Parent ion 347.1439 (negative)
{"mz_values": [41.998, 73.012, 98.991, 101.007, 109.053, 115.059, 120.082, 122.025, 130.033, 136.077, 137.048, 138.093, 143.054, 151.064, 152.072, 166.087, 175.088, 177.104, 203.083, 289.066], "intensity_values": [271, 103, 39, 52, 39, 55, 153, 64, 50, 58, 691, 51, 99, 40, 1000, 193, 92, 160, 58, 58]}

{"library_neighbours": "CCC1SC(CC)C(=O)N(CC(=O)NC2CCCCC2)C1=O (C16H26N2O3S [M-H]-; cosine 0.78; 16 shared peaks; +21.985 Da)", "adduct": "[M-H]-", "formula": "C18H24N2O3S", "fragments": "177.104 C10H13N2O-, 166.087 C9H12NO2-, 152.072 C8H10NO2-, 137.048 C7H7NO2-, 41.998 CNO-", "diagnostic_ions": "41.998 = cyanate", "groups": "amide, imide, thioether, benzene ring", "smiles": "CCC1SC(CC)C(=O)N(CC(=O)Nc2cccc(C)c2C)C1=O", "instrument": "Orbitrap ID-X", "collision_energy": "NCE 60%"}
